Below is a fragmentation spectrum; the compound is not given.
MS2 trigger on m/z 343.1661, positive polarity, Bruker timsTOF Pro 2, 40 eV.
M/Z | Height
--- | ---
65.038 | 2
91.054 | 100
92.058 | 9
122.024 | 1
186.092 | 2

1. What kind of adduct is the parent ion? [M+H]+
2. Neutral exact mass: 342.1580
3. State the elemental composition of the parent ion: C19H23N2O4+
4. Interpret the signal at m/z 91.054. C7H7+
5. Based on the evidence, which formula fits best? C19H22N2O4
6. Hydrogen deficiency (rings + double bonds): 10
7. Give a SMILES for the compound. c1(C(=O)N(CCC(=O)O)C(C)C)ccc(OCc2ccccc2)nc1
